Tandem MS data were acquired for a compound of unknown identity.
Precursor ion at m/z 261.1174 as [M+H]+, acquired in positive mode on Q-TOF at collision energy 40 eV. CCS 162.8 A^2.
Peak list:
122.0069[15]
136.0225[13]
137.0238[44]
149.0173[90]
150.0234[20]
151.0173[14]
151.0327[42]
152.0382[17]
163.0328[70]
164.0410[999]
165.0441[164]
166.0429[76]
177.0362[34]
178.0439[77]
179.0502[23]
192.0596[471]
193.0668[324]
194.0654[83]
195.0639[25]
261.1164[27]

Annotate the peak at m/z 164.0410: C8H8N2S+
Lost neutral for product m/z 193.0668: C4H6N
Predicted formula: C13H16N4S
Compute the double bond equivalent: 8
Compound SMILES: c1nc(NCC(C)(C)C#N)c2cc(CC)sc2n1
Assigned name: 3-({6-ethylthieno[2,3-d]pyrimidin-4-yl}amino)-2,2-dimethylpropanenitrile
